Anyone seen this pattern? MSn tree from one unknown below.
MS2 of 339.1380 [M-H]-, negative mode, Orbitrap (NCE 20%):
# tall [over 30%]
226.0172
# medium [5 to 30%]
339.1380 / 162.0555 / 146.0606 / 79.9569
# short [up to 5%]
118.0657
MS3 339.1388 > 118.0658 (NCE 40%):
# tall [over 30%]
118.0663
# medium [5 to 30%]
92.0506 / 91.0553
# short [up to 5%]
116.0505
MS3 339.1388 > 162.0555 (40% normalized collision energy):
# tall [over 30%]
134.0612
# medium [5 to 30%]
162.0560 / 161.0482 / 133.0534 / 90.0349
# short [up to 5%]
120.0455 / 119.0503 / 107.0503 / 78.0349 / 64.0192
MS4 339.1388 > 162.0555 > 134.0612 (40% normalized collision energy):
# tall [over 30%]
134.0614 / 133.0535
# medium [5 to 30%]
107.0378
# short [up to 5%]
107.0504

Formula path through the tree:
C16H23N2O4S- -(C8H15NO4S)-> C8H8N-
C16H23N2O4S- -(C7H15NO2S)-> C9H8NO2- -(CO)-> C8H8NO-
Which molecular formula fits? C16H24N2O4S. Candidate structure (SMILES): c1ccc(CCC(=O)O)cc1NS(=O)(=O)N(C)C1CCCCC1. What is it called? 3-(3-{[cyclohexyl(methyl)sulfamoyl]amino}phenyl)propanoic acid.
